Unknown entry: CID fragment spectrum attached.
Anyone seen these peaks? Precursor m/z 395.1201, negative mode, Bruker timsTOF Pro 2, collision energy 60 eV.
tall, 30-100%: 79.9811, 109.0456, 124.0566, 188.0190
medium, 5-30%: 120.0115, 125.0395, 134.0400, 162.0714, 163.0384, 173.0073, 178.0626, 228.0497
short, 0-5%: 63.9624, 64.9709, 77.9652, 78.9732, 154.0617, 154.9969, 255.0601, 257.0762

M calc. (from [M-H]-): 395.1201 + 1.0073 = 396.1274 Da
Of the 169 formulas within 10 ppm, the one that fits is C17H21FN4O4S (+1.6 ppm, RDBE 9).
The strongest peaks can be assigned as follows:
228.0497 C10H11FNO2S-, loss of C7H9N3O2
188.0190 C7H7FNO2S-, loss of C10H13N3O2
178.0626 C8H8N3O2-, loss of C9H12FNO2S
173.0073 C7H6FO2S-, loss of C10H14N4O2
120.0115 C3H6NO2S-, loss of C14H14FN3O2
109.0456 C7H6F-, loss of C10H14N4O4S
79.9811 H2NO2S-, loss of C17H18FN3O2
Structure: Cc1ccc(F)cc1S(=O)(=O)NC1CCN(c2cc(=O)n(C)c(=O)n2C)C1 (C17H21FN4O4S).
